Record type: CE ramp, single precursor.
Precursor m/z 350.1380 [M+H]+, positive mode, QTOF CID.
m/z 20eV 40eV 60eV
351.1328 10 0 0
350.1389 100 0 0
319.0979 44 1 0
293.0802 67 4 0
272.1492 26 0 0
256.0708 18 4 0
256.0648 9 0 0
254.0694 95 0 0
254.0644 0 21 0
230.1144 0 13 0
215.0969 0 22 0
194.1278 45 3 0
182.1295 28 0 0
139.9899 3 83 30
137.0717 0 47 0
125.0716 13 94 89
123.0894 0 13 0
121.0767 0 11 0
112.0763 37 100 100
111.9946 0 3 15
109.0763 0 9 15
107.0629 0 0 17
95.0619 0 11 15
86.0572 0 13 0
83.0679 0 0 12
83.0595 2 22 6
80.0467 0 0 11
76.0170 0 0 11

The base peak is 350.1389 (C16H21ClN5O2+) when the collision energy is low and 112.0763 (C6H10NO+) when it is high.
fragments	319.0979 C15H16ClN4O2+; 293.0802 C13H14ClN4O2+; 254.0694 C11H13ClN3O2+; 182.1295 C9H16N3O+; 139.9899 C6H3ClNO+; 137.0717 C7H9N2O+; 125.0716 C6H9N2O+; 121.0767 C7H9N2+
formula	C16H20ClN5O2
smiles	CN1CCOC(CNC(=O)c2ccncc2Cl)C1c1ccnn1C
